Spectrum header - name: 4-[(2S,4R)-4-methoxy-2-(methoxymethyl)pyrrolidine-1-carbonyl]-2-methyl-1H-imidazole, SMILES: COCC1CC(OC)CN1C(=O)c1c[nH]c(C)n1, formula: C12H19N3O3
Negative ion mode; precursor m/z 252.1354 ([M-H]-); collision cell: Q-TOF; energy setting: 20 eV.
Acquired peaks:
strong (over 30%): 220.1085 [C11H14N3O2-] / 252.1384
medium (5 to 30%): 188.0848 [C10H10N3O-] / 81.0455 [C4H5N2-]
Collision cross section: 161.5
